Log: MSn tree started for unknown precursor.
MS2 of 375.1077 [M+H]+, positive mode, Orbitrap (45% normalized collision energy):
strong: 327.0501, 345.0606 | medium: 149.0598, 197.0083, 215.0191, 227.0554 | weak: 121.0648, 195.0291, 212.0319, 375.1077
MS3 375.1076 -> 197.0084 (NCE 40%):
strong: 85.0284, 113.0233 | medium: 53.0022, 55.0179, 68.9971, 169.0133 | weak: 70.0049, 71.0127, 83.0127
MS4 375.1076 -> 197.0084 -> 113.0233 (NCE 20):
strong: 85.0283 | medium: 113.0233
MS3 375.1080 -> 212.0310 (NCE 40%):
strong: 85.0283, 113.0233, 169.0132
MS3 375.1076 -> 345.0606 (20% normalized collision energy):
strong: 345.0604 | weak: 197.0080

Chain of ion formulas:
C19H19O8+ -(C2H6)-> C17H13O8+
Molecular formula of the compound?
C19H18O8
What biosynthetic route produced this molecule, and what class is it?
Shikimates and Phenylpropanoids / Flavonoids / Flavones
Compound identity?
Skullcapflavone II
Suggested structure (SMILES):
COc1cccc(O)c1-c1cc(=O)c2c(O)c(OC)c(OC)c(OC)c2o1
